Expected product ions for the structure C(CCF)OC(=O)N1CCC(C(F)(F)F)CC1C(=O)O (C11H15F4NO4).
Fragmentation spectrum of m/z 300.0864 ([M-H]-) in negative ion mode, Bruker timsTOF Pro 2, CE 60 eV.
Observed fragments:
Abundant, above 30% of base peak: 102.017 82.010 68.996
Less abundant, 5-30%: 110.042 92.050
Low abundance, below 5%: 176.052 150.055 143.017 130.048 90.036 80.049
Collision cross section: 158.5
